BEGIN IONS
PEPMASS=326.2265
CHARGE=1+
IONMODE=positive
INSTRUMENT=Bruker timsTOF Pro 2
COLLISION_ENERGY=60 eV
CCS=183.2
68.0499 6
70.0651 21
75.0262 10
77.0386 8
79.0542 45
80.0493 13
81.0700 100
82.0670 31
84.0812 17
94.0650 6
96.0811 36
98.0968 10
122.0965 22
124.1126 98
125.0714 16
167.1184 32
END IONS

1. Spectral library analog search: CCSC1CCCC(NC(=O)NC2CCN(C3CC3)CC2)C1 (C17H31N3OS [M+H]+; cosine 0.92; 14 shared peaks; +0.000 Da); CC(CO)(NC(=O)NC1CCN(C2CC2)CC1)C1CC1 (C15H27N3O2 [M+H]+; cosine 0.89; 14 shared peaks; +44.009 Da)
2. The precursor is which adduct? [M+H]+
3. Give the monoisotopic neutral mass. 325.2188
4. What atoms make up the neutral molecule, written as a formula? C17H31N3OS
5. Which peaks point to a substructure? 84.0812 = tetrahydropyridinium (piperidine type)
6. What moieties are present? tertiary amine, urea, thioether, piperidine
7. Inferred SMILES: C1(N2CCC(NC(=O)NC3CCCCC3SCC)CC2)CC1
8. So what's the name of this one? 1-(1-cyclopropylpiperidin-4-yl)-3-[2-(ethylsulfanyl)cyclohexyl]urea
